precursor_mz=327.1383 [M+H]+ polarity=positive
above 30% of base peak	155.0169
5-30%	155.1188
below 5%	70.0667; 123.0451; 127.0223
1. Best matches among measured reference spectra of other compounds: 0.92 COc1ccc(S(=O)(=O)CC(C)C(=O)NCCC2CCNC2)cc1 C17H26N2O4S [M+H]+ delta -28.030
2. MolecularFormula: C15H22N2O4S
3. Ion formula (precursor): C15H23N2O4S+
4. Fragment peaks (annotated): 155.1188 C8H15N2O+, 155.0169 C7H7O2S+, 127.0223 C6H7OS+
5. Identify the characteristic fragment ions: 70.0667 = pyrrolinium (proline/pyrrolidine immonium)
6. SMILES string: COc1ccc(S(=O)(=O)CC(C)C(=O)N2CCC(N)C2)cc1
7. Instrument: Bruker timsTOF Pro 2
8. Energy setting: 40 eV
9. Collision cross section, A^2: 178.1
